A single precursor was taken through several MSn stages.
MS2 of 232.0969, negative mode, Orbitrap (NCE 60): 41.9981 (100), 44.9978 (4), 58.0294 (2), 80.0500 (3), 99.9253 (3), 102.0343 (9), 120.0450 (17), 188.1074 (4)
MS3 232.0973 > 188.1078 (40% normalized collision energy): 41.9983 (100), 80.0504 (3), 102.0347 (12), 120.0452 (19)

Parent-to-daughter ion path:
C13H14NO3- -(CO2)-> C12H14NO-
Which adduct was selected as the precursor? [M-H]-
Identify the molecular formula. C13H15NO3
Compound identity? 1-Benzoylpiperidine-3-carboxylic acid
Putative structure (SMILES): O=C(O)C1CCCN(C(=O)c2ccccc2)C1
